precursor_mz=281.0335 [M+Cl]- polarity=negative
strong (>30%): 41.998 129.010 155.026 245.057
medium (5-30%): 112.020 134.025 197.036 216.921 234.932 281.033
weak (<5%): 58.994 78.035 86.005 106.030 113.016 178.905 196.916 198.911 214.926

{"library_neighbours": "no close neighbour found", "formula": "C9H11FN2O5", "precursor_ion": "C9H11ClFN2O5-", "class": "Pyrimidine 2-deoxyribonucleosides", "name": "floxuridine", "smiles": "O=c1[nH]c(=O)n(C2CC(O)C(CO)O2)cc1F", "instrument": "Orbitrap ID-X, MSn scans merged into one pseudo-MS2", "collision_energy": "merged NCE 15/20/40/60"}
